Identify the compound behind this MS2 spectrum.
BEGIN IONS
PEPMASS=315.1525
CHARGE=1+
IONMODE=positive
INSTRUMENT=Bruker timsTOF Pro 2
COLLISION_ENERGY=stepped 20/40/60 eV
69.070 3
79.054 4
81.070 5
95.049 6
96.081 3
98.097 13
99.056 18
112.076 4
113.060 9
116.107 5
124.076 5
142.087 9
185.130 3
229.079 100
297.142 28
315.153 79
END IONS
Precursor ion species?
[M+H]+
Observed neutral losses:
H2O (water) to 297.142
Assigned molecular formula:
C15H20F2N2O3
Suggested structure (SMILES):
CC(C)(O)C1CN(C(=O)NCCOc2ccc(F)cc2F)C1
